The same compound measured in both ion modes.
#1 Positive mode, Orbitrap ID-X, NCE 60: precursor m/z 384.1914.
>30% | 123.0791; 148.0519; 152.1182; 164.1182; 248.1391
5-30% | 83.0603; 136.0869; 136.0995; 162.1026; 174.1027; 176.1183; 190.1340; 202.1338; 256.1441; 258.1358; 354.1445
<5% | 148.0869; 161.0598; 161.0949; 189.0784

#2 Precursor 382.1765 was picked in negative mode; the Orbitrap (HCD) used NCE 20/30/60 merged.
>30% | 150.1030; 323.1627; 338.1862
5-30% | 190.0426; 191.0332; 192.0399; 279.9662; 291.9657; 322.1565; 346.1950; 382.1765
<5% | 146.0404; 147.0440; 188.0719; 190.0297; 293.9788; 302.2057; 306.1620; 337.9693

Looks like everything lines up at 383.1841 from 384.1914 as [M+H]+, 383.1838 from 382.1765 as [M-H]- neutral.
Question: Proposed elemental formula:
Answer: C21H25N3O4
Question: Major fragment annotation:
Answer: from the [M-H]- precursor, 338.1862 C20H24N3O2-; 322.1565 C19H20N3O2-; 306.1620 C19H20N3O-; 150.1030 C8H12N3-
Question: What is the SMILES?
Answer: CCCc1nc(C)cc(N2CC3c4cccc(OC)c4OCC3(C(=O)O)C2)n1
